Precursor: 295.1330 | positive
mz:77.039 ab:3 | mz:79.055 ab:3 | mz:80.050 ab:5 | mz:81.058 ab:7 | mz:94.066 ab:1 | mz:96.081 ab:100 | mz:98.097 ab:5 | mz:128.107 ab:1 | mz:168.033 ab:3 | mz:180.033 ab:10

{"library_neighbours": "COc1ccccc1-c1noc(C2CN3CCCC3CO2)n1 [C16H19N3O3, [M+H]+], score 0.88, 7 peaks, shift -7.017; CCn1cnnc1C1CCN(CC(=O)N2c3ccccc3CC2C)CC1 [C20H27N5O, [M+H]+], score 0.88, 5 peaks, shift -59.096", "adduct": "[M+H]+", "formula": "C14H19ClN4O", "groups": "methoxy, secondary amine, nitrile, pyridine, pyrrolidine, aryl chloride", "smiles": "C(Nc1nc(C)c(C#N)cc1Cl)C1(COC)CCCN1", "name": "5-chloro-6-({[2-(methoxymethyl)pyrrolidin-2-yl]methyl}amino)-2-methylpyridine-3-carbonitrile", "instrument": "Bruker timsTOF Pro 2", "collision_energy": "40 eV"}
